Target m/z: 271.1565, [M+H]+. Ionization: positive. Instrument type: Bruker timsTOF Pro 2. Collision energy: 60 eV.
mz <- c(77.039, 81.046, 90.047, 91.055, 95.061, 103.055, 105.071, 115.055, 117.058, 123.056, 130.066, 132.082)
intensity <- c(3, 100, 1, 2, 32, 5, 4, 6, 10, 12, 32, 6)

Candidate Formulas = C7H20ClFN8 (+3.2 ppm), C15H18N4O (+4.3 ppm), C15H26S2 (+6.0 ppm), C14H22O5 (+9.3 ppm); 14 CHNOPSFCl formulas within 10 ppm
Formula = C15H18N4O
Smiles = NC1CN(C(=O)CCc2ncc[nH]2)Cc2ccccc21
